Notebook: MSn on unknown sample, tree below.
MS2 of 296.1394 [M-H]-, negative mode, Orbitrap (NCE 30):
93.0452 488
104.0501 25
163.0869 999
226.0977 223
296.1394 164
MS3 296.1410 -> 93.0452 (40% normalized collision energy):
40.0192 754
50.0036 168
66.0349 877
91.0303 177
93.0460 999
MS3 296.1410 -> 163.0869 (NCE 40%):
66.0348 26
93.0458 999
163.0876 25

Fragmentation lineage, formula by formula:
C17H18N3O2- -(C12H13NO2)-> C5H5N2-
C17H18N3O2- -(C8H7NO)-> C9H11N2O-
FORMULA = C17H19N3O2
SMILES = CC(C)C(=O)Nc1cc(C(=O)NCc2ccccc2)ccn1
